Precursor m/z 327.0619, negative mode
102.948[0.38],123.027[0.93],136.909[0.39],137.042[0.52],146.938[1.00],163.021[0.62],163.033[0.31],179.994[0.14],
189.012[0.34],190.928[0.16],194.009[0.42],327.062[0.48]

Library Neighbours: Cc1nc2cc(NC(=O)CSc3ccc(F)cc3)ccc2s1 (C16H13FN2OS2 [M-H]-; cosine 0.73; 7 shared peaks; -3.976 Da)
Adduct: [M-H]-
Formula: C17H16N2OS2
Fragments: 163.021 C9H7OS-; 137.042 C8H9S-; 123.027 C7H7S-
Groups: amide, thioether, benzene ring, thiazole
Smiles: Cc1ccc(SCC(=O)Nc2ccc3nc(C)sc3c2)cc1
Instrument: Orbitrap ID-X
Collision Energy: 30% (normalized)
